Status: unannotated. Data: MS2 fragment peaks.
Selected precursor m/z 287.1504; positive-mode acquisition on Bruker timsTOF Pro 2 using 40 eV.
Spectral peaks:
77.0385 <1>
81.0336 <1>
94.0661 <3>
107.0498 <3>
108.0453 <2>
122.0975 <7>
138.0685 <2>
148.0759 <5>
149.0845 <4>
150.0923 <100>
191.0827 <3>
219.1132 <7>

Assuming [M+H-CH3OH]+, what neutral mass results? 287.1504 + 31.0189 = 318.1693 Da.
Candidate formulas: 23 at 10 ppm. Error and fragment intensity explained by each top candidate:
C16H22N4O3 +0.5 ppm, 100%
C9H22N10OS -1.7 ppm, 100%
C11H23ClN8O +3.2 ppm, 100%
Equal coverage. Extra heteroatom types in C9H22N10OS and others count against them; C16H22N4O3 stands (+0.5 ppm, RDBE 8).
Interpreting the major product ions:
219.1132 C12H15N2O2+, loss of C3H4N2
150.0923 C9H12NO+, loss of C6H7N3O
148.0759 C9H10NO+, loss of C6H9N3O
122.0975 C8H12N+, loss of C7H7N3O2
Pretty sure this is COCc1ccc(C2CCCN2C(=O)NCCn2ccnc2)o1 - formula checks out as C16H22N4O3.
